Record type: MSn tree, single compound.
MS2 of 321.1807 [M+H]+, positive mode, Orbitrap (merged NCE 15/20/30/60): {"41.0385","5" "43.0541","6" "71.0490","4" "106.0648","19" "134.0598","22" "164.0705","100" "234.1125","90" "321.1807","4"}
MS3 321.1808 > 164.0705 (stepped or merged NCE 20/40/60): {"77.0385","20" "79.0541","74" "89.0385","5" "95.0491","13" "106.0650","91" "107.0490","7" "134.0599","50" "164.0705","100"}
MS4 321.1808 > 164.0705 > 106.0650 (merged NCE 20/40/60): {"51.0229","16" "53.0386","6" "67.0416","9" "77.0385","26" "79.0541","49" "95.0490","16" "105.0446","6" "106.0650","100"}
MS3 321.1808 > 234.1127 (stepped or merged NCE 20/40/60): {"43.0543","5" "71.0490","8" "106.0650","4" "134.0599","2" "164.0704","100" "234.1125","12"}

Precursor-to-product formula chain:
C17H25N2O4+ -(C8H15NO2)-> C9H10NO2+ -(C2H2O2)-> C7H8N+
C17H25N2O4+ -(C4H9NO)-> C13H16NO3+
Formula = C17H24N2O4
Smiles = CC(C)C(=O)NCC(c1ccc2c(c1)OCO2)N1CCOCC1
